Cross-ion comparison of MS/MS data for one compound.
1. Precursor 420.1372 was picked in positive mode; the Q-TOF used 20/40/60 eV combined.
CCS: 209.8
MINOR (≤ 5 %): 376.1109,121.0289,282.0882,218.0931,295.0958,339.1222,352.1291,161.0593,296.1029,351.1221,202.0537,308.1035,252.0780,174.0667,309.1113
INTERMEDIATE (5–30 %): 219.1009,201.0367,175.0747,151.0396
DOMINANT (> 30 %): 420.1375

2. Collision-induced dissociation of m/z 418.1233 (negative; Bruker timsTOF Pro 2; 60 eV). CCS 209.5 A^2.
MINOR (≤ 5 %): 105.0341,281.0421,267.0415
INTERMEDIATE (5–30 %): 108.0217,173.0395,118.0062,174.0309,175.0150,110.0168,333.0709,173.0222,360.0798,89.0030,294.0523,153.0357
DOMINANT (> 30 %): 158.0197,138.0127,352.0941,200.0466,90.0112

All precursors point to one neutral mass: 419.1299 from 420.1372 as [M+H]+, 419.1306 from 418.1233 as [M-H]-.
FORMULA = C20H19F2N3O5
FRAGMENTS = from the [M+H]+ precursor, 376.1109 C18H16F2N3O4+; 201.0367 C9H7F2O3+; 121.0289 C7H5O2+
SMILES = COc1cc(C(=O)Nc2ccc3oc(N4CCOCC4)nc3c2)ccc1OC(F)F
NAME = 4-(difluoromethoxy)-3-methoxy-N-[2-(morpholin-4-yl)-1,3-benzoxazol-5-yl]benzamide
